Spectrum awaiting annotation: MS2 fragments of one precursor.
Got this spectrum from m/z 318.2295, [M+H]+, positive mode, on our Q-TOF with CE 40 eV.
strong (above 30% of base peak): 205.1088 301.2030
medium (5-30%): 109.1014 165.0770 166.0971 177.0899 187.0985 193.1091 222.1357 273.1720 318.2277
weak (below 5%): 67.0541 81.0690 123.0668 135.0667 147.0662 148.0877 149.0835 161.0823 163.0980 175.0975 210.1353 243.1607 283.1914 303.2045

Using [M+H]+, the arithmetic 318.2295 - 1.0073 gives 317.2222 Da for M.
Against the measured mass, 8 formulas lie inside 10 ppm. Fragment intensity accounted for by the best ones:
C17H27N5O +2.1 ppm, 99%
C15H32N3O2P -3.1 ppm, 86%
C16H32ClN3O -3.7 ppm, 85%
C16H31NO5 +6.3 ppm, 88%
Note: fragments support C17H27N5O best. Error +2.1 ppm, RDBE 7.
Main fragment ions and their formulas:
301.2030 C17H25N4O+, loss of ammonia (H3N)
273.1720 C15H21N4O+, loss of C2H7N
222.1357 C10H16N5O+, loss of C7H12
205.1088 C10H13N4O+, loss of C7H15N
193.1091 C9H13N4O+, loss of C8H15N
187.0985 C10H11N4+, loss of C7H17NO
166.0971 C8H12N3O+, loss of C9H16N2
Fragment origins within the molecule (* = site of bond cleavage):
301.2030 *CC1CC(O)CN1c1cc(NCCC2=CCCCC2)ncn1
273.1720 *CC(O)CN(*)c1cc(NCCC2=CCCCC2)ncn1
222.1357 *CNc1cc(N2CC(O)CC2CN)ncn1
193.1091 *c1cc(N2CC(O)CC2CN)ncn1
The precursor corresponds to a C17H27N5O species with structure c1(NCCC2=CCCCC2)cc(N2CC(O)CC2CN)ncn1.
